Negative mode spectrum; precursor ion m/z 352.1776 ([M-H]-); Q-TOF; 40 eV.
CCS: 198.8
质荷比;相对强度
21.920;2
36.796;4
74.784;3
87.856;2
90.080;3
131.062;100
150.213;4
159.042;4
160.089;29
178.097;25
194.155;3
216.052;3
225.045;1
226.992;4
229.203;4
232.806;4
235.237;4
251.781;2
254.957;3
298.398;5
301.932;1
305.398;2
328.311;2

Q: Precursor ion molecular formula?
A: C19H22N5O2-
Q: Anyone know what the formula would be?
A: C19H23N5O2
Q: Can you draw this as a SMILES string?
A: c1c(C)ccc2[nH]c(CNC(=O)C3CCCOC3c3ccnn3C)nc12
